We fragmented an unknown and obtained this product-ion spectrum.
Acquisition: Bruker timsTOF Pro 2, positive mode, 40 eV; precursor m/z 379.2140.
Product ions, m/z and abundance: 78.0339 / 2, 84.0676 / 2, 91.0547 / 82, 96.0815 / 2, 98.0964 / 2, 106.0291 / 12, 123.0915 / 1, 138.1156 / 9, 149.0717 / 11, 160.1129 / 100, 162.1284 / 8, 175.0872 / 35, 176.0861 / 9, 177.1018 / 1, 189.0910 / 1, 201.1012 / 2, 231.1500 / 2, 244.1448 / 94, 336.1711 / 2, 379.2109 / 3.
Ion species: [M+H]+. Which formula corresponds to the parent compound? C22H26N4O2. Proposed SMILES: O=C(c1ccncc1)N1CCN(C2CCCN(Cc3ccccc3)C2=O)CC1. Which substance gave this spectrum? 1-benzyl-3-[4-(pyridine-4-carbonyl)piperazin-1-yl]piperidin-2-one.
